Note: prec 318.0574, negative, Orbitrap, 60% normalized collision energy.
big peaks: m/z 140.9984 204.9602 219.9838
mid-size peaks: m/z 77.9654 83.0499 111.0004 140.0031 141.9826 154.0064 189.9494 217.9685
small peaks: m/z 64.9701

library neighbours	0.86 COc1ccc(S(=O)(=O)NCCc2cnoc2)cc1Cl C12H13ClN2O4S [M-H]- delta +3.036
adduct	[M-H]-
neutral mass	319.0645
formula	C13H18ClNO4S
smiles	COc1ccc(S(=O)(=O)NCCC(O)C2CC2)cc1Cl
